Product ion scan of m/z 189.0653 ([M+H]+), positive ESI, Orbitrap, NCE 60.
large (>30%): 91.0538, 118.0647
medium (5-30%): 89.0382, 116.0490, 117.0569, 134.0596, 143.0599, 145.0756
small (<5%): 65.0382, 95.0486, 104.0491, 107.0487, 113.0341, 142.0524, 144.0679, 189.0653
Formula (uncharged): C10H8N2O2
Structure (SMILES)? O=C(O)c1ccc(-c2cnc[nH]2)cc1
Record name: 4-(1H-Imidazol-4-yl)benzoic Acid
